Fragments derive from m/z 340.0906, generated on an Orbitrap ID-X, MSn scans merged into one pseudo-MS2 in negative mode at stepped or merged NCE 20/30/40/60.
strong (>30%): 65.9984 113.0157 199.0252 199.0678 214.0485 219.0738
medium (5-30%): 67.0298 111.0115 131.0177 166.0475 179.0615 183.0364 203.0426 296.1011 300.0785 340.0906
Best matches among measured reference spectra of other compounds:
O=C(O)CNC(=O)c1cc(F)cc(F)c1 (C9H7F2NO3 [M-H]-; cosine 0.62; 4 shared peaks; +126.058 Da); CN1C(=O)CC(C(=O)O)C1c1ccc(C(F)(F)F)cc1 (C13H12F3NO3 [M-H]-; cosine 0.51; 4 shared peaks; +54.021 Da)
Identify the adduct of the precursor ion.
[M-H]-
Proposed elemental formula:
C15H14F3N3O3
Looking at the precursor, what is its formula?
C15H13F3N3O3-
Annotate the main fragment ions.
300.0785 C15H11FN3O3-; 296.1011 C14H13F3N3O-; 214.0485 C10H7F3NO-; 199.0252 C9H4F3NO-; 67.0298 C3H3N2-
Assigned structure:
CN(Cc1ccccc1C(F)(F)F)C(=O)Cn1cc(C(=O)O)cn1
